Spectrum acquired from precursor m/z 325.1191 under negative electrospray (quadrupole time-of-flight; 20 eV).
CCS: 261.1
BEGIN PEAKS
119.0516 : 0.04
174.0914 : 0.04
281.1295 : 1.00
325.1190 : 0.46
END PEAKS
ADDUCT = [M-H]-
CANDIDATE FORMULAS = C18H18N2O4 (-0.9 ppm), C10H22N4O6S (+1.1 ppm), C10H20ClFN6O3 (-1.7 ppm), C13H19ClN6O2 (+1.8 ppm), C21H17F3 (-5.7 ppm); 56 CHNOPSFCl formulas within 10 ppm
FORMULA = C18H18N2O4
FRAGMENTS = 281.1295 C17H17N2O2-, 174.0914 C11H12NO-, 119.0516 C8H7O-
SMILES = CC1CN(C(=O)c2ccc(C(=O)O)nc2)CC(c2ccccc2)O1
